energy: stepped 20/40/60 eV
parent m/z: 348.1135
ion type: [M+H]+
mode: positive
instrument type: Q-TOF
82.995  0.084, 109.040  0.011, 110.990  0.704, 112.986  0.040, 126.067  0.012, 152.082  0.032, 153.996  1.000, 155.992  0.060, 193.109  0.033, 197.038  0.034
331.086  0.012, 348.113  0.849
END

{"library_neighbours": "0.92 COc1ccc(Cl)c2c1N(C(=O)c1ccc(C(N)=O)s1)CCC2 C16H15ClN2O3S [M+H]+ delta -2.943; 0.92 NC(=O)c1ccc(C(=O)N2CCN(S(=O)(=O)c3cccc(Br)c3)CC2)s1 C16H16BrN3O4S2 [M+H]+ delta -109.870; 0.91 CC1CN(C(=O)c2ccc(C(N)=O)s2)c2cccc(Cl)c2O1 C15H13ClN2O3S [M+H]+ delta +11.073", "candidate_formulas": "C23H13N3O (+1.0 ppm), C15H17N5O3S (+2.9 ppm), C12H16ClF2N7O (-3.1 ppm), C12H27ClNO4PS (-7.1 ppm); 82 CHNOPSFCl formulas within 10 ppm", "formula": "C15H17N5O3S", "fragments": "197.038 C8H9N2O2S+; 193.109 C9H13N4O+; 153.996 C6H4NO2S+; 152.082 C7H10N3O+; 110.990 C5H3OS+; 82.995 C4H3S+", "smiles": "COc1ccnc(N2CCN(C(=O)c3ccc(C(N)=O)s3)CC2)n1"}
